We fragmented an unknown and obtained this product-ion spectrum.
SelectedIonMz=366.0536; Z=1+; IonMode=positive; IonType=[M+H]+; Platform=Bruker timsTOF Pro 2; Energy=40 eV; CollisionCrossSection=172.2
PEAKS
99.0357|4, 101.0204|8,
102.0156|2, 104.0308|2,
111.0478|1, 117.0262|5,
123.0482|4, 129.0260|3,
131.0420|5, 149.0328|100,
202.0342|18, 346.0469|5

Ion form [M+H]+; neutral M computed as 366.0536 - 1.0073 = 365.0463.
Formula: C13H11F4N3O3S, +1.6 ppm, RDBE 8 (one of 139 candidates at 10 ppm).
Fragment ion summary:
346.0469 C13H11F3N3O3S+, loss of hydrogen fluoride (FH)
131.0420 C5H5F2N2+, loss of C8H7F2NO3S
117.0262 C4H3F2N2+, loss of C9H9F2NO3S
99.0357 C4H4FN2+, loss of C9H8F3NO3S
Result: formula C13H11F4N3O3S, SMILES CS(=O)(=O)c1ccc(F)c(NC(=O)Cn2ccc(C(F)(F)F)n2)c1
